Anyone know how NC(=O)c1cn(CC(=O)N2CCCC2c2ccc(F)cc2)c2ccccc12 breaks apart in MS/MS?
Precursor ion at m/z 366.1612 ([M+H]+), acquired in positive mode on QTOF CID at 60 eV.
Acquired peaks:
strong (>30%): 130.0656 [C9H8N+]
medium (5-30%): 103.0546 [C8H7+] 109.0451 [C7H6F+]
weak (<5%): 77.0389 [C6H5+] 128.0500 [C9H6N+] 134.0533 [C9H7F+] 144.0447 [C9H6NO+] 149.0766 [C10H10F+]
